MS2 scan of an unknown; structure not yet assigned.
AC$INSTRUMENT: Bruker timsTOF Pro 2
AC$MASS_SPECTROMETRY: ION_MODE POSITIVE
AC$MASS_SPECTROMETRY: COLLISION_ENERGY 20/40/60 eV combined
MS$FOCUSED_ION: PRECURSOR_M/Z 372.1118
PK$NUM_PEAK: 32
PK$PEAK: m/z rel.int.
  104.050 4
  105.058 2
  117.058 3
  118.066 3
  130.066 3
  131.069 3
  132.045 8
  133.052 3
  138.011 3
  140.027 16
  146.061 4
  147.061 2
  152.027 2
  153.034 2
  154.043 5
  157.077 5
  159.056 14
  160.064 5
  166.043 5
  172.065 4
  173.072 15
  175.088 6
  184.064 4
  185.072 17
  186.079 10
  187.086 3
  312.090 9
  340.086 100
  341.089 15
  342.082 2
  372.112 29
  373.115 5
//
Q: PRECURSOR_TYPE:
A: [M+H]+
Q: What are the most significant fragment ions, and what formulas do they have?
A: 340.086 C18H15ClN3O2+; 312.090 C17H15ClN3O+; 140.027 C7H7ClN+
Q: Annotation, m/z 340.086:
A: C18H15ClN3O2+
Q: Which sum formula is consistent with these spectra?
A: C19H18ClN3O3
Q: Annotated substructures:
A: lactam; methoxy; aniline nitrogen; benzene ring; aryl chloride
Q: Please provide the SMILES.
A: COCc1nc2cc(NC3CCN(c4cccc(Cl)c4)C3=O)ccc2o1
